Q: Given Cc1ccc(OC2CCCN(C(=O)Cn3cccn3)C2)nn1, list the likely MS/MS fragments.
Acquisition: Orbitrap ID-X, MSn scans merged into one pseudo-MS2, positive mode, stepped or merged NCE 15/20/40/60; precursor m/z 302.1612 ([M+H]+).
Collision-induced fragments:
peaks = [(67.054,0.06),(81.044,0.59),(84.081,0.18),(96.081,0.10),(138.066,0.14),(192.113,1.00)]
